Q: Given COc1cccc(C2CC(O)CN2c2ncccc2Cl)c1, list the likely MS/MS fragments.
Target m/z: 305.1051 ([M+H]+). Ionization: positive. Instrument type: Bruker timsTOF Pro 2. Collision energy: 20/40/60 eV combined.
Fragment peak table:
mz        INTENSITY
171.032   1.000
144.058   0.523
159.081   0.406
287.095   0.324
129.022   0.315
305.106   0.211
111.995   0.199
153.022   0.191
127.055   0.128
116.063   0.124
115.055   0.107
114.011   0.091
128.014   0.081
141.022   0.072
142.029   0.050
118.053   0.036
93.046    0.032
165.022   0.026
166.030   0.025
76.019    0.024
